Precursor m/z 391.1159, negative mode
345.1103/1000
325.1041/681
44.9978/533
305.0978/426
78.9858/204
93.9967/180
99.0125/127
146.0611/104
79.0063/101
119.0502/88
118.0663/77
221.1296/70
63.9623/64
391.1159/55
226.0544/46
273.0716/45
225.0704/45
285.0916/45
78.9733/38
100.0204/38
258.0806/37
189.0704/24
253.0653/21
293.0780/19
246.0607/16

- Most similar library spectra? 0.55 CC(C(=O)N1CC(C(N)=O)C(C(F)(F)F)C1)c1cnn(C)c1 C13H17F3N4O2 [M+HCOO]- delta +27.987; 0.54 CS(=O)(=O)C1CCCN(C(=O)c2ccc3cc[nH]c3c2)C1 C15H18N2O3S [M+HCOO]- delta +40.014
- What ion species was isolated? [M+HCOO]-
- Neutral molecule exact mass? 346.1174
- Which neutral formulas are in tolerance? C12H21F3N2O4S (+0.8 ppm), C11H19F4N4O2P (-1.4 ppm), C23H16F2O (+2.2 ppm); 42 CHNOPSFCl formulas within 5 ppm
- What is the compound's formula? C12H21F3N2O4S
- Give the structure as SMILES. COC1(CNC(=O)CCC(F)(F)F)CCN(S(C)(=O)=O)CC1
- MS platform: Orbitrap ID-X, MSn scans merged into one pseudo-MS2
- Collision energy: stepped or merged NCE 15/20/40/60
